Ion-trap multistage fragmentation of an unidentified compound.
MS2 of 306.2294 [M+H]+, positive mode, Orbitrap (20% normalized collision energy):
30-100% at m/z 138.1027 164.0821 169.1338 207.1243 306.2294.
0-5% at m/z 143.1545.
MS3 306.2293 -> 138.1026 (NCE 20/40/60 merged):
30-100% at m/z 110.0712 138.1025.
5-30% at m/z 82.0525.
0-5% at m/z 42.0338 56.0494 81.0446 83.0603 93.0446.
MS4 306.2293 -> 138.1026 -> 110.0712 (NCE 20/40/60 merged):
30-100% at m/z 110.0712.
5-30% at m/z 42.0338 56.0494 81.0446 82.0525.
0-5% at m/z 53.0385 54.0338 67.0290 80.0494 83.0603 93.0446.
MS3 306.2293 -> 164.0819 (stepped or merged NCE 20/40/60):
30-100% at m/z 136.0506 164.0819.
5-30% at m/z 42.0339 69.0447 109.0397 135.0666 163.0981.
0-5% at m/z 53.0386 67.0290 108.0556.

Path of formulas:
C16H28N5O+ -(C9H16N2O)-> C7H12N3+ -(C2H4)-> C5H8N3+
C16H28N5O+ -(C8H18N2)-> C8H10N3O+
FORMULA	C16H27N5O
SMILES	Cc1nn2c(c1C(=O)NCCN1CCCC(C)C1)NCCC2
